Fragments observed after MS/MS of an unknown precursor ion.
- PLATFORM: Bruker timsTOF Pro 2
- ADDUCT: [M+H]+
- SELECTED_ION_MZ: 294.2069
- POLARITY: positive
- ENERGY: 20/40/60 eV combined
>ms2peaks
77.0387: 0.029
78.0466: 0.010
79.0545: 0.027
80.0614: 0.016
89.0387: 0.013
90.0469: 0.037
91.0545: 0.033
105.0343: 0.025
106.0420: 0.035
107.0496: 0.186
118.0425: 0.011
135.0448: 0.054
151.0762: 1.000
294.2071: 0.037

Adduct [M+H]+ -> M = 294.2069 - 1.0073 = 293.1996 Da
Candidates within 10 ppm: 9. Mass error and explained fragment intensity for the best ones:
C17H27NO3 +1.8 ppm, 99%
C12H28ClN5O +4.7 ppm, 74%
C11H28N5O2P +5.3 ppm, 6%
C15H24FN5 -6.7 ppm, 10%
C10H24FN7O2 +7.1 ppm, 6%
C17H27NO3 was retained as the molecular formula: +1.8 ppm, RDBE 5, best fragment agreement.
Going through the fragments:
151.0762 C9H11O2+, loss of C8H17NO
135.0448 C8H7O2+, loss of C9H21NO
107.0496 C7H7O+, loss of C10H21NO2; hydroxybenzyl
106.0420 C7H6O+, loss of C10H22NO2
91.0545 C7H7+, loss of C10H21NO3; benzyl/tropylium
90.0469 C7H6+, loss of C10H22NO3
Top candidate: [(3,4-dimethoxyphenyl)methyl]({[(2R,3R)-2-(propan-2-yl)oxolan-3-yl]methyl})amine, C17H27NO3, SMILES C(C)(C)C1OCCC1CNCc1ccc(OC)c(OC)c1
